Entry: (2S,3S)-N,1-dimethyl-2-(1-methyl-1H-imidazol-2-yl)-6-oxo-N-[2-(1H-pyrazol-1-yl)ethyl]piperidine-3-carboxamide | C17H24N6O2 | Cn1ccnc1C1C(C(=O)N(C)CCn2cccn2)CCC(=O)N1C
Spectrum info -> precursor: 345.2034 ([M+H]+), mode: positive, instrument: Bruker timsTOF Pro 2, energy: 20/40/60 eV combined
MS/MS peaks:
moz 83.0606; i 10; id C4H7N2+
moz 95.0606; i 22; id C5H7N2+
moz 121.0761; i 7; id C7H9N2+
moz 124.0872; i 14; id C6H10N3+
moz 133.0763; i 40; id C8H9N2+
moz 135.0920; i 10; id C8H11N2+
moz 138.0554; i 41; id C7H8NO2+
moz 152.0823; i 13; id C7H10N3O+
moz 153.1022; i 6; id C8H13N2O+
moz 161.0711; i 30; id C9H9N2O+
moz 189.0664; i 40; id C10H9N2O2+
moz 192.1130; i 8; id C10H14N3O+
moz 195.1133; i 17; id C10H15N2O2+
moz 220.1087; i 100; id C11H14N3O2+
moz 314.1614; i 11; id C16H20N5O2+
moz 345.2043; i 84; id C17H25N6O2+
Ion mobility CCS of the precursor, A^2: 174.4
